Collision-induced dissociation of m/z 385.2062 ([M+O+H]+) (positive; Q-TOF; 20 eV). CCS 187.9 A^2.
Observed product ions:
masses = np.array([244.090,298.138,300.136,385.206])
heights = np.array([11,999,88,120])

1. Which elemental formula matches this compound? C21H28N4S
2. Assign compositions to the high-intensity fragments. 298.138 C17H20N3S+
3. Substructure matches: tertiary amine; thioether; benzene ring; pyrrolidine
4. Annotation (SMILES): c1ccc(CSc2cncc(N3CCCC(N4CCCC4)CC3)n2)cc1
